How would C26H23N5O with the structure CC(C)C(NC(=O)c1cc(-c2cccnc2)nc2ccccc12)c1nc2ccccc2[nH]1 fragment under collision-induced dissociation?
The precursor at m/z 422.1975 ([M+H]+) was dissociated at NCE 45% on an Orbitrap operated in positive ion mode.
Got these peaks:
mz|Abundance|Ion
119.0605|0.03|C7H7N2+
158.0840|0.04|C10H10N2+
173.1075|1.00|C11H13N2+
205.0763|0.15|C14H9N2+
233.0712|0.11|C15H9N2O+
250.0977|0.07|C15H12N3O+
304.1450|0.02|C19H18N3O+
